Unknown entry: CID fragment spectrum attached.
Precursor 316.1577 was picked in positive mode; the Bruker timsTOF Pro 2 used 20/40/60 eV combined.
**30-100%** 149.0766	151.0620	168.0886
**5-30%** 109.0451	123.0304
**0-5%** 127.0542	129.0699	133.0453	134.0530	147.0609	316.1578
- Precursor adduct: [M+H]+
- Which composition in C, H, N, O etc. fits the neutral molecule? C16H18FN5O
- Top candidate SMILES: O=C(NC1CCCc2ccc(F)cc21)c1nc2n(n1)CCCN2
